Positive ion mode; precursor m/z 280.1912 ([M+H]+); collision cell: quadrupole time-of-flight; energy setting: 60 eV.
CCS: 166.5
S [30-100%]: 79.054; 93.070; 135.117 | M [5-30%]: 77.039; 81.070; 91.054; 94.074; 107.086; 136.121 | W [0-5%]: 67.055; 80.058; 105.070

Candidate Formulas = C9H25N7OS (-0.7 ppm), C16H25NO3 (+1.7 ppm), C13H26FNO4 (-2.4 ppm), C14H27F2NS (+2.5 ppm), C14H22FN5 (-7.2 ppm); 8 CHNOPSFCl formulas within 10 ppm
Formula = C16H25NO3
Fragments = 135.117 C10H15+; 107.086 C8H11+; 93.070 C7H9+; 81.070 C6H9+; 79.054 C6H7+
Rdbe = 5
Smiles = CC(C)C(NC(=O)C12CC3CC(CC(C3)C1)C2)C(=O)O
